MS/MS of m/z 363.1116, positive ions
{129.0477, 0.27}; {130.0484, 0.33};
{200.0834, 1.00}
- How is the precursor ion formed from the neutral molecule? [M+H]+
- Elemental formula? C16H18N4O4S
- Structure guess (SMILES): CC(NC(=O)c1cnc2ccccc2n1)C(=O)N1CCS(=O)(=O)CC1
- Which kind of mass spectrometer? Bruker timsTOF Pro 2
- Collision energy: stepped 20/40/60 eV
- CCS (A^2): 255.6
